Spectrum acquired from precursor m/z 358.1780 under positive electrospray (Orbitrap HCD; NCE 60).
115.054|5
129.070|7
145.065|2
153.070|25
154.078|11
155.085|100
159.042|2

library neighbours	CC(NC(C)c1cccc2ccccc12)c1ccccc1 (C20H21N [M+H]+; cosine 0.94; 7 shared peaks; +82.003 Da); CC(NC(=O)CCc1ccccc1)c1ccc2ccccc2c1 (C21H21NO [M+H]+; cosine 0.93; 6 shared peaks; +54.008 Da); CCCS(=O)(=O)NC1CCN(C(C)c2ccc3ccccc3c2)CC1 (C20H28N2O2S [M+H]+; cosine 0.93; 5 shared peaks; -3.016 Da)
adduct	[M+H]+
formula	C22H22F3N
fragments	155.085 C12H11+; 154.078 C12H10+; 153.070 C12H9+
name	Cinacalcet
smiles	CC(NCCCc1cccc(C(F)(F)F)c1)c1cccc2ccccc12
